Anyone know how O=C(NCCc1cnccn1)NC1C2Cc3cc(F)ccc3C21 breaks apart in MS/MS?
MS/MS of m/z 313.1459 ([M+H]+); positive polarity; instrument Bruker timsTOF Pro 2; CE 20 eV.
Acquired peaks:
95.0602 3 C5H7N2+
107.0608 11 C6H7N2+
124.0873 26 C6H10N3+
147.0610 22 C10H8F+
150.0668 100 C7H8N3O+
164.0877 70 C10H11FN+
313.1457 8 C17H18FN4O+
